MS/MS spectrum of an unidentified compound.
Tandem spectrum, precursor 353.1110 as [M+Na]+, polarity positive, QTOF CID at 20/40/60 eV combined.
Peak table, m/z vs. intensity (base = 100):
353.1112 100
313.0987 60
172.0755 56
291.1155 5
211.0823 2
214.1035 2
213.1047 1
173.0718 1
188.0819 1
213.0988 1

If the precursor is [M+Na]+, then M = 353.1110 - 22.9892 = 330.1218 Da.
At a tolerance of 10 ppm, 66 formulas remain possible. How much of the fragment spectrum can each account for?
C15H20F2N2O2S +1.3 ppm, 100%
C10H18N8O3S -1.4 ppm, 100%
C18H14N6O -3.4 ppm, 95%
C10H21ClF2N6S +3.9 ppm, 100%
C8H17F3N8OS +6.0 ppm, 100%
Coverage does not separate C15H20F2N2O2S from C10H18N8O3S; the formula is C15H20F2N2O2S (+1.3 ppm, RDBE 6).
Explaining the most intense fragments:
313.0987 C15H18N2NaO2S+, loss of F2H2
291.1155 C15H19N2O2S+, loss of F2HNa
172.0755 C11H10NO+, loss of C4H10F2NNaOS
These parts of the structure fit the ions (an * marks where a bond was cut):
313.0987 *C(*)Oc1ccccc1N1CCC(NC(=O)C(C)SC)C1
291.1155 *C(*)Oc1ccccc1N1CCC(NC(=O)C(C)SC)C1
Solution: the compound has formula C15H20F2N2O2S and SMILES CSC(C)C(=O)NC1CCN(c2ccccc2OC(F)F)C1.
